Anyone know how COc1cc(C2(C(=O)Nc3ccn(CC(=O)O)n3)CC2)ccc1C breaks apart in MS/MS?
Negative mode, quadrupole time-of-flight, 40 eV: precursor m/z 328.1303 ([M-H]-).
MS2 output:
Minor (0-5%): 131.049 [C9H7O-] 82.042 [C3H4N3-] 269.106 | Intermediate (5-30%): 108.020 [C4H2N3O-] 145.065 [C10H9O-] 81.033 | Dominant (30-100%): 147.081 [C10H11O-] 146.074 [C8H8N3-] 131.087 [C10H11-] 204.103 [C12H14NO2-] 268.108 [C15H14N3O2-] 229.098
